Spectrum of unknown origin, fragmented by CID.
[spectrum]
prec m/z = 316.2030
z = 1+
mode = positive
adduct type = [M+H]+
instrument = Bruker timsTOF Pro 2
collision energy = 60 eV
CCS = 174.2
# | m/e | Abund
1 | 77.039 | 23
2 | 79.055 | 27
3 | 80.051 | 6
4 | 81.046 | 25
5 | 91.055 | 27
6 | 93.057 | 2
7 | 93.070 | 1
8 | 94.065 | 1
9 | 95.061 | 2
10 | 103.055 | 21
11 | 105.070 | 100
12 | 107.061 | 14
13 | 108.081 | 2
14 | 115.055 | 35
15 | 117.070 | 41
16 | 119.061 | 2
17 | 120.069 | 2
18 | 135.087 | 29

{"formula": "C18H25N3O2", "smiles": "CC(NCC1CCCOC1c1ccn[nH]1)c1cccc(CO)c1"}
